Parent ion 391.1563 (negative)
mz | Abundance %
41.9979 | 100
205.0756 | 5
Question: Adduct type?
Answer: [M-H]-
Question: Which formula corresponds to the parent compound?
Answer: C25H20N4O
Question: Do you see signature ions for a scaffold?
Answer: 41.9979 = cyanate
Question: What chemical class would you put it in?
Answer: Organoheterocyclic compounds > Quinolines and derivatives > Quinoline carboxamides
Question: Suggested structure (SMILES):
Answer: O=C(NCCc1c[nH]c2ccccc12)c1cc(-c2ccccn2)nc2ccccc12
Question: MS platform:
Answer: Orbitrap ID-X
Question: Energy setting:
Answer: NCE 60
